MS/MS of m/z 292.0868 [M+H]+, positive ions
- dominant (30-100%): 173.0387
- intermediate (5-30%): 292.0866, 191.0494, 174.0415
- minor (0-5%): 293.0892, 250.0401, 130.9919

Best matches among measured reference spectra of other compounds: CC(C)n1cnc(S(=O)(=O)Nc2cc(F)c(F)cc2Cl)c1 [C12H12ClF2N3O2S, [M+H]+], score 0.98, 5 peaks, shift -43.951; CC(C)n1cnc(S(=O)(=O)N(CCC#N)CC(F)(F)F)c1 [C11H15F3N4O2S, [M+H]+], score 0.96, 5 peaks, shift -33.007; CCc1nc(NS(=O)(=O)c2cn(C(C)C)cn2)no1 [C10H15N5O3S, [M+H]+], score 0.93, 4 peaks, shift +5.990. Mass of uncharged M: 291.0790. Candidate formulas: C12H13N5O2S (+1.8 ppm), C9H12ClF2N7 (-5.3 ppm), C19H14ClN (-6.7 ppm); 40 CHNOPSFCl formulas within 10 ppm. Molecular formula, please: C12H13N5O2S. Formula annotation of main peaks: 173.0387 C6H9N2O2S+, 130.9919 C3H3N2O2S+. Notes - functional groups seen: nitrile; sulfonamide; pyridine; imidazole. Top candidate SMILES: c1cnc(NS(=O)(=O)c2cn(C(C)C)cn2)cc1C#N. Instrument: Bruker timsTOF Pro 2. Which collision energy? 20 eV. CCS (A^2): 169.7.
